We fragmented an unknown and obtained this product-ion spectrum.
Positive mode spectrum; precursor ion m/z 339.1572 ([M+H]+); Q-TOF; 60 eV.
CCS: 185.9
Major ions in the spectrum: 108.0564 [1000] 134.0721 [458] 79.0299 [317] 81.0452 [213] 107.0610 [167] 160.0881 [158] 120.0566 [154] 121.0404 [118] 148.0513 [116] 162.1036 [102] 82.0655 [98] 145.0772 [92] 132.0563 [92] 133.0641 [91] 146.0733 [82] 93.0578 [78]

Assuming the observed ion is [M+H]+, M is 339.1572 - 1.0073 = 338.1499 Da.
Formula: C17H18N6O2, +2.4 ppm, RDBE 12 (one of 55 candidates at 10 ppm).
Observed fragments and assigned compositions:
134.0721 C7H8N3+, loss of C10H11N3O2
108.0564 C5H6N3+, loss of C12H13N3O2
107.0610 C6H7N2+, loss of C11H12N4O2
81.0452 C4H5N2+, loss of C13H14N4O2
79.0299 C4H3N2+, loss of C13H16N4O2
Suggested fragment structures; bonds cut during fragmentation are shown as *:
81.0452 *c1cnccn1
79.0299 *c1cnccn1
The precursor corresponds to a C17H18N6O2 species with structure c1cnc(N2CCC(C(=O)Nc3cnc4onc(C)c4c3)CC2)cn1.
